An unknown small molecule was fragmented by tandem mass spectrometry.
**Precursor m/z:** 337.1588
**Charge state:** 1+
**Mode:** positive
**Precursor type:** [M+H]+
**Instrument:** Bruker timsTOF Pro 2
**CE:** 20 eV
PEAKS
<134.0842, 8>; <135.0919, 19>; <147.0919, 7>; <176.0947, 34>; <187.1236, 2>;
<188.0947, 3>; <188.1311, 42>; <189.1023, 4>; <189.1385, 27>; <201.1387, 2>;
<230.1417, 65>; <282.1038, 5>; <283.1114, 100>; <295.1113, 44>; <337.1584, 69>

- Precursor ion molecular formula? C17H25N2O3S+
- Assign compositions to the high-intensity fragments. 295.1113 C14H19N2O3S+; 283.1114 C13H19N2O3S+; 230.1417 C14H18N2O+; 189.1385 C12H17N2+; 188.1311 C12H16N2+; 176.0947 C10H12N2O+; 135.0919 C8H11N2+; 134.0842 C8H10N2+
- Empirical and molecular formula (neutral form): C17H24N2O3S
- What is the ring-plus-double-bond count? 7
- Substructures: amide; sulfone; aniline nitrogen; benzene ring
- Translate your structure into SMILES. CCCS(=O)(=O)CC(=O)N1CCN(CC2CC2)c2ccccc21
